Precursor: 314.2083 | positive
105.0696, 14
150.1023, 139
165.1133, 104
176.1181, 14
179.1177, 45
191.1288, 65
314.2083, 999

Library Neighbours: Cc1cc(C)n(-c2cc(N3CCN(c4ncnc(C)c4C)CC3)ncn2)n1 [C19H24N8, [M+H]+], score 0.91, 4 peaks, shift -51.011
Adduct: [M+H]+
Neutral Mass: 313.2015
Candidate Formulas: C12H28FN3O5 (-0.9 ppm), C16H23N7 (-1.5 ppm), C18H26F3N (-2.3 ppm), C15H27N3O4 (+2.8 ppm); 5 CHNOPSFCl formulas within 5 ppm
Formula: C16H23N7
Fragments: 191.1288 C10H15N4+; 165.1133 C8H13N4+; 150.1023 C8H12N3+
Groups: piperazine; pyrimidine
Smiles: c1cc(N(C)C)nnc1N1CCN(c2cc(C)nc(C)n2)CC1
Instrument: Orbitrap ID-X
Collision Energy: 20% (normalized)
